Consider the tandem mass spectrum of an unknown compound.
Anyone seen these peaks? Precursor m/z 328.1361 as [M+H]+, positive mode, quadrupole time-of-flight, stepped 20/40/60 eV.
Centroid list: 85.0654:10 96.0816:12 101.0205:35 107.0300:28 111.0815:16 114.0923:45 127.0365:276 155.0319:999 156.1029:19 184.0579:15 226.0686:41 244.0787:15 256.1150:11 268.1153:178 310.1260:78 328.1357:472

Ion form [M+H]+; neutral M computed as 328.1361 - 1.0073 = 327.1288.
Q: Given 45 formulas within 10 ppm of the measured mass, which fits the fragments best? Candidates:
C11H17N7O5 -0.9 ppm, 98%
C16H19F2NO4 +1.9 ppm, 100%
C10H21N3O9 +3.2 ppm, 98%
C12H18FN7OS +3.3 ppm, 99%
C13H19FN5O2P +8.5 ppm, 99%
While C16H19F2NO4 and C12H18FN7OS explain an equal share of the peaks, the assignment goes to C16H19F2NO4 (+1.9 ppm, RDBE 7).
Breaking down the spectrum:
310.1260 C16H18F2NO3+, loss of water (H2O)
268.1153 C14H16F2NO2+, loss of acetic acid (C2H4O2)
226.0686 C11H10F2NO2+, loss of C5H10O2
155.0319 C8H5F2O+, loss of C8H15NO3
127.0365 C7H5F2+, loss of C9H15NO4
114.0923 C6H12NO+, loss of C10H8F2O3
The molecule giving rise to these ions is Cc1cc(F)c(C(=O)N(CCC(=O)O)CC2CCCO2)cc1F (C16H19F2NO4).
